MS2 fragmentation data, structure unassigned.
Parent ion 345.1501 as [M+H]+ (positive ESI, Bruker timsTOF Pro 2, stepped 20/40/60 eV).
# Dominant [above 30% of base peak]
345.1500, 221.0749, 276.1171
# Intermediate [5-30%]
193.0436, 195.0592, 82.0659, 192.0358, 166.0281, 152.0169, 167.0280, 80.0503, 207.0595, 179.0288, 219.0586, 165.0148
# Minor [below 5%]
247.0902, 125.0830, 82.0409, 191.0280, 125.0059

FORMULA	C16H20N6OS
SMILES	CCOc1ccc2nc(N3CCN(Cc4nc[nH]n4)CC3)sc2c1
